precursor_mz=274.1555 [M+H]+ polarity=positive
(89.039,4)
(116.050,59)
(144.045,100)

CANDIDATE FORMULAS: C15H19N3O2 (+1.8 ppm), C13H24NO3P (-4.2 ppm), C8H16FN9O (+7.5 ppm); 12 CHNOPSFCl formulas within 10 ppm
FORMULA: C15H19N3O2
PRECURSOR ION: C15H20N3O2+
GROUPS: amide; tertiary amine; benzene ring; indole; morpholine
SMILES: CN1CCOC(CNC(=O)c2ccc3cc[nH]c3c2)C1
INSTRUMENT: Bruker timsTOF Pro 2
COLLISION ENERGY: 40 eV
CCS: 165.3
